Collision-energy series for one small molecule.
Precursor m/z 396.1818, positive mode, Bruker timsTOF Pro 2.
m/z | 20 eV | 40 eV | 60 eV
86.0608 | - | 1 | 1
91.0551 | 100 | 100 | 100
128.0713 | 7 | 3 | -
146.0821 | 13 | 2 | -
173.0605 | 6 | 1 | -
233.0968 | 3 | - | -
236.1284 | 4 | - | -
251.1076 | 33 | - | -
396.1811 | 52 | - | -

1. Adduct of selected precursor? [M+H]+
2. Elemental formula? C23H25NO5
3. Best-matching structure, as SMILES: O=C(O)CC1CN(C(=O)C2CC2c2ccc(OCc3ccccc3)cc2)CCO1
